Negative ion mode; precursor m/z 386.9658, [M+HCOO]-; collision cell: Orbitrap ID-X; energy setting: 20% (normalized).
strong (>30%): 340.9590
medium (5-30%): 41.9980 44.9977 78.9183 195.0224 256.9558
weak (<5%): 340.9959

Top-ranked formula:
C12H11BrN2O3S
In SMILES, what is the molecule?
O=C(NCCNC(=O)c1cccs1)c1ccc(Br)o1
